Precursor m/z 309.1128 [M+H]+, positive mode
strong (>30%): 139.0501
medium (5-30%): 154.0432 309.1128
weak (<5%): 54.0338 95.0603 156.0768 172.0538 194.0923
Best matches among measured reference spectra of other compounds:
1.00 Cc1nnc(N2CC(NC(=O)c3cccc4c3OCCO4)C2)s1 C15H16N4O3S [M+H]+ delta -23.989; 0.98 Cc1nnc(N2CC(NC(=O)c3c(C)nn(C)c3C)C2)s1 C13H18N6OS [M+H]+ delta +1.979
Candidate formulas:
C12H16N6O2S (-0.1 ppm), C10H18FN4O4P (+1.8 ppm), C7H16F4N6OS (+4.2 ppm); 25 CHNOPSFCl formulas within 5 ppm
Elemental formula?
C12H16N6O2S
Formula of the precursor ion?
C12H17N6O2S+
What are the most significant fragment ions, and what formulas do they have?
194.0923 C9H12N3O2+; 154.0432 C6H8N3S+; 139.0501 C6H7N2O2+
Structure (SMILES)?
COc1nn(C)cc1C(=O)NC1CN(c2nnc(C)s2)C1
Which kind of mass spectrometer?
Orbitrap ID-X
Which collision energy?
NCE 30
